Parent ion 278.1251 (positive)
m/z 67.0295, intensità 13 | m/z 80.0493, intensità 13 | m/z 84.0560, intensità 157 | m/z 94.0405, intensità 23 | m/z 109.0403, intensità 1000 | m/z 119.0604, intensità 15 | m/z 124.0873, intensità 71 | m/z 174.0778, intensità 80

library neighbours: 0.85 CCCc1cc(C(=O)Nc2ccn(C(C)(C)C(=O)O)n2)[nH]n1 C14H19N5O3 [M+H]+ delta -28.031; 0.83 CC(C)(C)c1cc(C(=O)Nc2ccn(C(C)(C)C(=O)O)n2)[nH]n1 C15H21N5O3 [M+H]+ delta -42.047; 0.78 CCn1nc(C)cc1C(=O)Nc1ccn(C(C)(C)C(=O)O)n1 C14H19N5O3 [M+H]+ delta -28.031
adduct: [M+H]+
formula: C12H15N5O3
smiles: Cc1cc(C(=O)Nc2ccn(C(C)(C)C(=O)O)n2)n[nH]1
instrument: Bruker timsTOF Pro 2
collision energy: 60 eV
ccs: 162.8
